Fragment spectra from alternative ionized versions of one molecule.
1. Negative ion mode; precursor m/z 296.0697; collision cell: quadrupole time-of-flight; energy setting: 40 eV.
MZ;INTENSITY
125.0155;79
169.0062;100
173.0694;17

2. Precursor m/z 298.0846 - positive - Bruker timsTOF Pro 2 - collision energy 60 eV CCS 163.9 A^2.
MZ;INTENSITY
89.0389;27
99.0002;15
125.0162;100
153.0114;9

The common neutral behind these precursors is 297.0770 from 296.0697 as [M-H]-; 297.0773 from 298.0846 as [M+H]+.
1. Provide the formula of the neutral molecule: C14H16ClNO4
2. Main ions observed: from the [M+H]+ precursor, 153.0114 C8H6ClO+; 125.0162 C7H6Cl+; 89.0389 C7H5+
3. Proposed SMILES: Cc1c(Cl)cccc1C(=O)N1CCOC(CC(=O)O)C1
